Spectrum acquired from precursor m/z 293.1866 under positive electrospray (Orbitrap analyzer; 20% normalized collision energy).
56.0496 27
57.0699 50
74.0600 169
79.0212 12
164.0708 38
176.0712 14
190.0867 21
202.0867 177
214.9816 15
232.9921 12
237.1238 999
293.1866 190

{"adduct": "[M+H]+", "candidate_formulas": "C13H25FN2O4 (-1.8 ppm), C16H24N2O3 (+2.2 ppm), C14H26F2N2S (+2.9 ppm), C14H29O4P (-3.5 ppm); 6 CHNOPSFCl formulas within 5 ppm", "formula": "C16H24N2O3", "neutral_losses": "C4H8 (butene) to 237.1238", "diagnostic_ions": "57.0699 = butyl cation", "class": "Quinolines and derivatives / Hydroquinolines", "smiles": "CC(C)(C)NCC(O)COc1cccc2c1CCC(=O)N2", "name": "Carteolol"}
